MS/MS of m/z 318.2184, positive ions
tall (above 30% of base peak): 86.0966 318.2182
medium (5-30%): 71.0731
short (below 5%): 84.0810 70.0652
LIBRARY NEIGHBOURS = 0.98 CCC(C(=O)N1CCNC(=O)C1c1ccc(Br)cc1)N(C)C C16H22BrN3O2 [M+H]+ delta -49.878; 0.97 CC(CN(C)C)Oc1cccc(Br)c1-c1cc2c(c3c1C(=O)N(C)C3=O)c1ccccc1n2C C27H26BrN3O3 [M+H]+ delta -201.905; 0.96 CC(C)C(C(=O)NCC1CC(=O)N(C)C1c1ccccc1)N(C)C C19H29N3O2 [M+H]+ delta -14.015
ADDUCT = [M+H]+
FORMULA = C18H27N3O2
RDBE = 7
GROUPS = amide, lactam, tertiary amine, benzene ring
SMILES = CCC(C(=O)NCC1CC(=O)N(C)C1c1ccccc1)N(C)C
INSTRUMENT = Bruker timsTOF Pro 2
COLLISION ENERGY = stepped 20/40/60 eV
CCS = 174.0
